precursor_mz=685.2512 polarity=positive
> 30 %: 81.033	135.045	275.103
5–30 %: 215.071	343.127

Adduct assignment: [2M+H]+
What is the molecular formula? C18H18N2O5
Note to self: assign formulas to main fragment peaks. 343.127 C18H19N2O5+; 275.103 C14H15N2O4+; 215.071 C13H11O3+; 135.045 C8H7O2+; 81.033 C5H5O+
Resolved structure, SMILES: O=C(NCc1ccc2c(c1)OCO2)C1CC(=O)N(Cc2ccco2)C1
MS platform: Bruker timsTOF Pro 2
Energy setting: 40 eV
CCS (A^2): 249.1
